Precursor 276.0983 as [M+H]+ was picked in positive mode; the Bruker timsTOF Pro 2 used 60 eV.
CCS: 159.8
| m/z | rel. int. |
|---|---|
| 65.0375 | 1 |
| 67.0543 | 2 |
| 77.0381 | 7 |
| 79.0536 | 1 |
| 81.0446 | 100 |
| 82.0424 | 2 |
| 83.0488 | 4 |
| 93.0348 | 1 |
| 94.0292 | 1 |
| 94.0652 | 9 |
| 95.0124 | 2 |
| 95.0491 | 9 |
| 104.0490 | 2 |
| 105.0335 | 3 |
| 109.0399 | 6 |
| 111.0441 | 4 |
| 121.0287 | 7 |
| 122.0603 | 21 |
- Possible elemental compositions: C13H13N3O4 (+1.5 ppm), C10H14FN3O5 (-2.6 ppm), C9H17F3NO3P (+4.4 ppm), C8H19F2N3OS2 (-9.9 ppm); 30 CHNOPSFCl formulas within 10 ppm
- Best-fit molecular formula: C13H13N3O4
- Formula, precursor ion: C13H14N3O4+
- Report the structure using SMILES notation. n1ccc(CC(=O)N2CCc3occc3C2C(=O)O)[nH]1
